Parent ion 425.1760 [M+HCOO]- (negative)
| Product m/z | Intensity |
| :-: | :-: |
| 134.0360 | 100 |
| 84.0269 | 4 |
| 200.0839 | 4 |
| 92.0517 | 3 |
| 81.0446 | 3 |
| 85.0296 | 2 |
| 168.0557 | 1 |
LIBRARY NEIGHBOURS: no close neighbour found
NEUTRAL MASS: 380.1772
FORMULA: C17H22F2N6O2
FRAGMENTS: 134.0360 C6H4N3O-
SMILES: Cn1cc(C(=O)NCC2CCN(C(=O)c3ccnn3CC(F)F)CC2)cn1
INSTRUMENT: Bruker timsTOF Pro 2
COLLISION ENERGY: 60 eV
CCS: 202.9
